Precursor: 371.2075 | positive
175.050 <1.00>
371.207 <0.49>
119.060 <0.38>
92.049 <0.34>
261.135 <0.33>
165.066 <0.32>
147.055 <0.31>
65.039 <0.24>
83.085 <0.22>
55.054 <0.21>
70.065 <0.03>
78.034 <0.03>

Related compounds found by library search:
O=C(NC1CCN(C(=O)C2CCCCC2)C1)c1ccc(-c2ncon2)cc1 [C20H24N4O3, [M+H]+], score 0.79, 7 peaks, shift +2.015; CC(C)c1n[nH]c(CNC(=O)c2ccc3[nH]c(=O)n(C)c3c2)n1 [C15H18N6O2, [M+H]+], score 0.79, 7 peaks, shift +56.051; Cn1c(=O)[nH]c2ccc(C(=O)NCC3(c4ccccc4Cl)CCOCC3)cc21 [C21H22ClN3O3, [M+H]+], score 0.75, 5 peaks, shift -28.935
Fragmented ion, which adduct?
[M+H]+
Formula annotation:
C20H26N4O3
Major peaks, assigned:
261.135 C13H17N4O2+, 175.050 C9H7N2O2+, 165.066 C8H9N2O2+, 119.060 C7H7N2+, 92.049 C6H6N+
Telltale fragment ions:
70.065 = pyrrolinium (proline/pyrrolidine immonium)
Any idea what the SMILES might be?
Cn1c(=O)[nH]c2ccc(C(=O)NC3CCN(C(=O)C4CCCCC4)C3)cc21
Which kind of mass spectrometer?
Orbitrap ID-X, MSn scans merged into one pseudo-MS2
Energy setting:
merged NCE 15/20/30/40/60
